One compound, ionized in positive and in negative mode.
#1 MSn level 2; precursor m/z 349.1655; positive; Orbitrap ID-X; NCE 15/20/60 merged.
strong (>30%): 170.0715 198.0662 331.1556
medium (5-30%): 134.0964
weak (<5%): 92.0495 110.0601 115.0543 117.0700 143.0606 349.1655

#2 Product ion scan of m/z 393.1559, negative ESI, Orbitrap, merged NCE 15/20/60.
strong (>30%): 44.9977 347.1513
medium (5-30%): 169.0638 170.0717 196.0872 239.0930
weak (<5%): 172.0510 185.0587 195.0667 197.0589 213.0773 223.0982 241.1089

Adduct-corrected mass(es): 348.1582 from 349.1655 as [M+H]+; 348.1577 from 393.1559 as [M+HCOO]-.
{"formula": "C20H20N4O2", "fragments": "from the [M+H]+ precursor, 331.1556 C20H19N4O+; 198.0662 C11H8N3O+; 170.0715 C10H8N3+; 143.0606 C9H7N2+; 134.0964 C9H12N+", "smiles": "CC(NC(=O)c1ccc(Nc2ncccn2)cc1)C(O)c1ccccc1"}
